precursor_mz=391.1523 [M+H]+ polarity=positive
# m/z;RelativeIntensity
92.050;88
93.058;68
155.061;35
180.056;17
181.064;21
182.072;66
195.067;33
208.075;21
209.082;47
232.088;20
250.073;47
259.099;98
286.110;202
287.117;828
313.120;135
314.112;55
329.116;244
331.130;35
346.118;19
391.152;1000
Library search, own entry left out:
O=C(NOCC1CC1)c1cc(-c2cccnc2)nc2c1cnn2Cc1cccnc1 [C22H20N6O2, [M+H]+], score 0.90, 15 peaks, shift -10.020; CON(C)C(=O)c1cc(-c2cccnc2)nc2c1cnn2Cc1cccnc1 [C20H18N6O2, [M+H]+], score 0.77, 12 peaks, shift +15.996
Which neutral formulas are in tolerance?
C15H21F3N6OS (+0.2 ppm), C20H18N6O3 (+2.5 ppm), C12H22N8O5S (+4.2 ppm), C12H25F2N4O6P (-7.6 ppm); 136 CHNOPSFCl formulas within 10 ppm
Suggest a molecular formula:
C20H18N6O3
Fragment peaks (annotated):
329.116 C18H13N6O+; 313.120 C18H13N6+; 286.110 C17H12N5+; 93.058 C6H7N+; 92.050 C6H6N+
How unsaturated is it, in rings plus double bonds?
15
Detected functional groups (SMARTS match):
amide, alcohol, pyridine, pyrazole
Which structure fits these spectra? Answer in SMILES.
n1cccc(-c2cc(C(=O)NOCCO)c3cnn(Cc4cccnc4)c3n2)c1
Instrument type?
Bruker timsTOF Pro 2
Collision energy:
stepped 20/40/60 eV
CCS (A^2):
195.1
